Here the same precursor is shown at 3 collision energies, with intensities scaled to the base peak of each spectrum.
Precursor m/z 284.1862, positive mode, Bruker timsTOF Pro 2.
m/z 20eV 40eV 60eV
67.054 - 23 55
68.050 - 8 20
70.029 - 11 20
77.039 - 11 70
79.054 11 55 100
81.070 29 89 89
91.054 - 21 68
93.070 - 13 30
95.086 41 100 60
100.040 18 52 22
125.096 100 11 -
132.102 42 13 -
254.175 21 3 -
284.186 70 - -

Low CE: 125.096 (C8H13O+) most intense. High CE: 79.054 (C6H7+) most intense.
1. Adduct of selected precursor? [M+H]+
2. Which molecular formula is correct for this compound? C15H25NO4
3. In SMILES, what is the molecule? COC1CN(C(=O)C2(C3CC3)CCOCC2)CC1OC
4. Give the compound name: (3R,4S)-1-(4-cyclopropyloxane-4-carbonyl)-3,4-dimethoxypyrrolidine
